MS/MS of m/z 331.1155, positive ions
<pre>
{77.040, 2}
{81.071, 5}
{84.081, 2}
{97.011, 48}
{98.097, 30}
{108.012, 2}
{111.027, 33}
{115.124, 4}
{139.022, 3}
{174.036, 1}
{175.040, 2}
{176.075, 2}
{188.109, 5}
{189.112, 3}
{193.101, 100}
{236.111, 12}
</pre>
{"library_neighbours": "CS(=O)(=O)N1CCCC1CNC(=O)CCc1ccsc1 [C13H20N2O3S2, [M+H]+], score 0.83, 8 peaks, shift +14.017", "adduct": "[M+H]+", "formula": "C14H22N2O3S2", "fragments": "193.101 C7H17N2O2S+, 111.027 C6H7S+, 97.011 C5H5S+", "smiles": "C1CCCC(CNS(C)(=O)=O)N1C(=O)CCc1ccsc1", "instrument": "Bruker timsTOF Pro 2", "collision_energy": "40 eV", "ccs": "168.3"}
